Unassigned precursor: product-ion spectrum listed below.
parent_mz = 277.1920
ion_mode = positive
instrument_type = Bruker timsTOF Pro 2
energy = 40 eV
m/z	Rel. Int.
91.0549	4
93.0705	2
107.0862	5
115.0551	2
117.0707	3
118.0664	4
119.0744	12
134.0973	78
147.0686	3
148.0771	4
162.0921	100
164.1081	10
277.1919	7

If [M+H]+ is correct, the neutral compound is 277.1920 - 1.0073 = 276.1847 Da.
Against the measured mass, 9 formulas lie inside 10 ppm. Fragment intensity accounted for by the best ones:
C13H25FN2O3 -0.7 ppm, 5%
C16H24N2O2 +3.4 ppm, 100%
C11H25ClN6 +6.5 ppm, 52%
C9H21FN8O +9.0 ppm, 58%
C11H22F2N6 -9.7 ppm, 8%
C16H24N2O2 explains the most fragment signal, so it is taken as the formula (+3.4 ppm, 6 rings plus double bonds).
What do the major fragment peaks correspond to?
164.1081 C10H14NO+, loss of C6H11NO
162.0921 C10H12NO+, loss of C6H13NO
148.0771 C9H10NO+, loss of C7H15NO
147.0686 C9H9NO+, loss of C7H16NO
134.0973 C9H12N+, loss of C7H13NO2
119.0744 C8H9N+, loss of C8H16NO2
118.0664 C8H8N+, loss of C8H17NO2
Hit: N,2-dimethyl-N-[(oxolan-3-yl)methyl]-6-(propan-2-yl)pyridine-3-carboxamide, C16H24N2O2, Cc1nc(C(C)C)ccc1C(=O)N(C)CC1CCOC1
